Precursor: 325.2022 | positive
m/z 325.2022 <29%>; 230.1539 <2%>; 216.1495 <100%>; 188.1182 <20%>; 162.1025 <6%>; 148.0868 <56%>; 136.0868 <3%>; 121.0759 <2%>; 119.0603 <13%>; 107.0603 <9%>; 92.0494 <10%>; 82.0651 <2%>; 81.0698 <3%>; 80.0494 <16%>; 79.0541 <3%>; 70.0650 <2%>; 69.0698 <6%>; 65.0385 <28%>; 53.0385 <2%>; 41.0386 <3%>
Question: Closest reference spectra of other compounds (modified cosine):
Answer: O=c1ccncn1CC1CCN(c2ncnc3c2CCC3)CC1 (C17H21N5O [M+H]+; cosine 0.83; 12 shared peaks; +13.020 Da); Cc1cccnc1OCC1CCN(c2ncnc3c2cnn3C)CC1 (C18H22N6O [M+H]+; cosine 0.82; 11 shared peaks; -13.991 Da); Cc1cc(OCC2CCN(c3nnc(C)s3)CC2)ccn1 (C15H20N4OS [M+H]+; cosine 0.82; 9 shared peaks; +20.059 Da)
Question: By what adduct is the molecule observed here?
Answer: [M+H]+
Question: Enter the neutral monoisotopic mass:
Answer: 324.1950
Question: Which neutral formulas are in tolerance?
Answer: C19H24N4O (-0.3 ppm), C15H29FO6 (+0.3 ppm), C19H32S2 (+1.2 ppm), C11H28N6O3S (+1.7 ppm); 12 CHNOPSFCl formulas within 5 ppm
Question: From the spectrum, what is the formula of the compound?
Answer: C19H24N4O
Question: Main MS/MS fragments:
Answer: 216.1495 C13H18N3+; 188.1182 C11H14N3+; 148.0868 C8H10N3+; 119.0603 C7H7N2+; 107.0603 C6H7N2+; 92.0494 C6H6N+; 80.0494 C5H6N+; 65.0385 C5H5+
Question: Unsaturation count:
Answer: 10
Question: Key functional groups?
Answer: pyridine; piperidine; pyrimidine
Question: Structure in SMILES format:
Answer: Cc1cccnc1OCC1CCN(c2ncnc3c2CCC3)CC1
Question: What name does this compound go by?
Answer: 2-[(1-{5H,6H,7H-cyclopenta[d]pyrimidin-4-yl}piperidin-4-yl)methoxy]-3-methylpyridine
Question: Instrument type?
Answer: Orbitrap ID-X, MSn scans merged into one pseudo-MS2
Question: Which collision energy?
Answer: merged NCE 20/30/40/60
